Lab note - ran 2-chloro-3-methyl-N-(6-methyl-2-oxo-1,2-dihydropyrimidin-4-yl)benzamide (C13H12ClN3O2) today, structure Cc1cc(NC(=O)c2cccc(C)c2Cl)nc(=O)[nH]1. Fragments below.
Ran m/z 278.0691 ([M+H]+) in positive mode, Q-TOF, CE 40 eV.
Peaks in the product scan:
(89.039 6%) [C7H5+];
(99.000 4%);
(125.016 66%) [C7H6Cl+];
(153.011 100%) [C8H6ClO+]
